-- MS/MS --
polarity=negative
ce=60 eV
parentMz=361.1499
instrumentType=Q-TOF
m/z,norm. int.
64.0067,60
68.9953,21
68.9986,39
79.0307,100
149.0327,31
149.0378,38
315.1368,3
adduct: [M+HCOO]-
neutral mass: 316.1511
precursor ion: C15H20F3N4O3-
fragments: 149.0327 C5H4F3N2-, 79.0307 C4H3N2-, 68.9953 CF3-
formula: C14H19F3N4O
rdbe: 6
groups: amide, primary amine, pyrazole, trifluoromethyl
smiles: FC(F)(F)c1cc(CNC(=O)C2CC3CC(N)C3C2)n(C)n1
